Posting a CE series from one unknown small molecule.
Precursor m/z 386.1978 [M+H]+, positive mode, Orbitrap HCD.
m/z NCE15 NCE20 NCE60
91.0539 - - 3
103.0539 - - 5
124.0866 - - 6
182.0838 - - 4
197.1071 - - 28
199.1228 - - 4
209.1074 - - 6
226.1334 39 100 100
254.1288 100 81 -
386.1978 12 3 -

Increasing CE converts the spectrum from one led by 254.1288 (C15H16N3O+) to one led by 226.1334 (C14H16N3+).
What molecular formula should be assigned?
C23H23N5O
Write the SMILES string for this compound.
Cc1cc(C)nc(NC(Cc2ccccc2)C(=O)Nc2cccc3[nH]ccc23)n1
